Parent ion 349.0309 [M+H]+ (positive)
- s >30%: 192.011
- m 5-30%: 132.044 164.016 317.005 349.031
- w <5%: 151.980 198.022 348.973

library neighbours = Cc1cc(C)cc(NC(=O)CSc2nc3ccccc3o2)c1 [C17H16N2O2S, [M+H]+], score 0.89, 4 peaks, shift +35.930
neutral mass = 348.0238
candidate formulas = C8H13ClF4O8 (+0.3 ppm), C15H12N2O4S2 (-0.6 ppm), C23H8O2S (-2.5 ppm); 70 CHNOPSFCl formulas within 5 ppm
formula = C15H12N2O4S2
neutral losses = CH4O (methanol) to 317.005
smiles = COC(=O)c1sccc1NC(=O)CSc1nc2ccccc2o1
instrument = Orbitrap ID-X
collision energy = NCE 20
